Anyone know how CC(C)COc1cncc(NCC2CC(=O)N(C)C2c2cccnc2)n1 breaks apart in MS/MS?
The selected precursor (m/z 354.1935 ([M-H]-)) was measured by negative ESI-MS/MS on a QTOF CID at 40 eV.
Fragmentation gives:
- S (>30%): 109.0288 / 122.0354 [C5H4N3O-] / 166.0990 [C8H12N3O-]
- M (5-30%): 92.0258 [C4H2N3-] / 118.0647 / 122.0394 / 123.0428 / 175.0382 / 175.0434 / 354.1972 [C19H24N5O2-]
CCS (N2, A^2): 189.3
